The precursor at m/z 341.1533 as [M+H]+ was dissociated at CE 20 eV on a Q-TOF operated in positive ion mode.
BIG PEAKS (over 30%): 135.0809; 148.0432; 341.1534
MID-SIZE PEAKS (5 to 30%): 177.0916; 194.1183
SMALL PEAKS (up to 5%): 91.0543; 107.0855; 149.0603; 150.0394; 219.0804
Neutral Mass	340.1457
Formula	C16H24N2O4S
Rdbe	6
Smiles	C1CS(=O)(=O)CC(CC(=O)NCc2ccccc2OCC)N1C
